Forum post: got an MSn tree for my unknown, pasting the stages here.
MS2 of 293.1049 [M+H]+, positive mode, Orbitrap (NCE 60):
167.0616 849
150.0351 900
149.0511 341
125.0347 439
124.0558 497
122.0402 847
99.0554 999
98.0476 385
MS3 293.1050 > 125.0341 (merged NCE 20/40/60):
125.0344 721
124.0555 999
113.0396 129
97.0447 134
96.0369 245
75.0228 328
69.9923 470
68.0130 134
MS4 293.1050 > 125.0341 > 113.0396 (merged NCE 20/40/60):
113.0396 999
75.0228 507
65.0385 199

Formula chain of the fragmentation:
C13H14FN4O3+ -(C8H9FN2O)-> C5H5N2O2+
1. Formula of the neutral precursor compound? C13H13FN4O3
2. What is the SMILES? Cc1cc(NC(=O)CNc2ccc(F)c(C(N)=O)c2)no1
3. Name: 2-fluoro-5-({[(5-methyl-1,2-oxazol-3-yl)carbamoyl]methyl}amino)benzamide
